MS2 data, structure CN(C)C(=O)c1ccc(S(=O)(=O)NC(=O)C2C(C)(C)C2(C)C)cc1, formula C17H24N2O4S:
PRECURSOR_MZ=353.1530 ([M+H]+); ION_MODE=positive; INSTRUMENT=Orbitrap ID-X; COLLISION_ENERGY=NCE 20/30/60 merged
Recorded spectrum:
Abundant:
125.0961 [C8H13O+]
Less abundant:
55.0540 [C4H7+]	57.0696 [C4H9+]	69.0696 [C5H9+]	97.1010 [C7H13+]	120.0807 [C8H10N+]	148.0757 [C9H10NO+]	184.0063 [C7H6NO3S+]	212.0379 [C9H10NO3S+]	229.0646	353.1529 [C17H25N2O4S+]
Low abundance:
72.0440 [C3H6NO+]	83.0853 [C6H11+]	120.0441	121.0281	230.0486
